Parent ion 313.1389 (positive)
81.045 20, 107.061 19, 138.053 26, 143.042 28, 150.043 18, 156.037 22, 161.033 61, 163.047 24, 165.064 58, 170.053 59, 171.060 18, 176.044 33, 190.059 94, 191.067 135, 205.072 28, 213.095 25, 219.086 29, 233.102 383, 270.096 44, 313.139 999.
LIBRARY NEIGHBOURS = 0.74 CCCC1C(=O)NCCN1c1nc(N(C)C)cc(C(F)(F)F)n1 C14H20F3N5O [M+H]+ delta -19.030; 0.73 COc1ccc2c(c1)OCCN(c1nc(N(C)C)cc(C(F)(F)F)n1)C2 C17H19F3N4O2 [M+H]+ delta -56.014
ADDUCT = [M+H]+
NEUTRAL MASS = 312.1310
FORMULA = C13H15F3N6
GROUPS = pyrimidine, trifluoromethyl
NAME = N2,N4,N4-trimethyl-N2-[(pyrimidin-2-yl)methyl]-6-(trifluoromethyl)pyrimidine-2,4-diamine
SMILES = CN(C)c1cc(C(F)(F)F)nc(N(C)Cc2ncccn2)n1
INSTRUMENT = Bruker timsTOF Pro 2
COLLISION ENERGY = 20/40/60 eV combined
CCS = 162.8
